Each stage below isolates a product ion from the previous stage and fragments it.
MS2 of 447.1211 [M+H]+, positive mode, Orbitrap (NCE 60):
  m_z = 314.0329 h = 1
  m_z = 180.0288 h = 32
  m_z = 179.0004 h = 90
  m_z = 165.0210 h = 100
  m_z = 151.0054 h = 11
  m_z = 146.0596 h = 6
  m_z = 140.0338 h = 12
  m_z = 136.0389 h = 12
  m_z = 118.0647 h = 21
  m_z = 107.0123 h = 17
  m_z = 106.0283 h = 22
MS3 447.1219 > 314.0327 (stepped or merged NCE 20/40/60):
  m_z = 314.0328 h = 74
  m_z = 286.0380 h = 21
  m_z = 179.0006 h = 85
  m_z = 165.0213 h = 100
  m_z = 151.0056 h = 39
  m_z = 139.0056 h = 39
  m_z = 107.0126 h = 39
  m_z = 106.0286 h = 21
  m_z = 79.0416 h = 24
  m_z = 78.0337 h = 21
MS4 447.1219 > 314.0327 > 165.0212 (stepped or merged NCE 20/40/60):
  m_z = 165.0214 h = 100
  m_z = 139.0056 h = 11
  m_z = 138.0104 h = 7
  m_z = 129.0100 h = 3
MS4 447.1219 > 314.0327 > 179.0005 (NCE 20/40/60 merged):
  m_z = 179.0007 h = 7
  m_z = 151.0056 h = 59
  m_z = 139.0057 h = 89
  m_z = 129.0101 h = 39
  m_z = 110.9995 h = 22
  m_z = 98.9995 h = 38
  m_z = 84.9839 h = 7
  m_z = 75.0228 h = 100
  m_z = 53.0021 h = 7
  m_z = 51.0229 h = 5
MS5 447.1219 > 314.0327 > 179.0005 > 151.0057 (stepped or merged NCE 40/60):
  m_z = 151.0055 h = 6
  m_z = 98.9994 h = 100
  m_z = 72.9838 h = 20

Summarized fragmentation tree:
C24H20ClN4O3+ -(C9H11N)-> C15H9ClN3O3+ -(C7H5NO2)-> C8H4ClN2O+ -(CO)-> C7H4ClN2+
Give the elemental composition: C24H19ClN4O3
Enter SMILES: O=C(Cn1cccc(-c2nc(-c3ccc(Cl)cc3)no2)c1=O)N1CCCc2ccccc21
